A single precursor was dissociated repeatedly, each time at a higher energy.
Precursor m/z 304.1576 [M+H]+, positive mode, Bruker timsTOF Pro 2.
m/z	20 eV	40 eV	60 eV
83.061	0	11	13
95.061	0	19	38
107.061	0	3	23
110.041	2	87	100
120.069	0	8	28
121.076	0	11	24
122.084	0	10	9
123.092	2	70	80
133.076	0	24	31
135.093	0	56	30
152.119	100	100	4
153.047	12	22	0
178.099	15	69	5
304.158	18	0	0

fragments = 178.099 C9H12N3O+; 153.047 C7H6FN2O+; 133.076 C8H9N2+; 121.076 C7H9N2+; 110.041 C6H5FN+; 107.061 C6H7N2+; 95.061 C5H7N2+; 83.061 C4H7N2+
formula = C15H18FN5O
name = N-[(5-fluoropyridin-2-yl)methyl]-3-(1-methyl-1H-imidazol-2-yl)pyrrolidine-1-carboxamide
smiles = Cn1ccnc1C1CCN(C(=O)NCc2ccc(F)cn2)C1
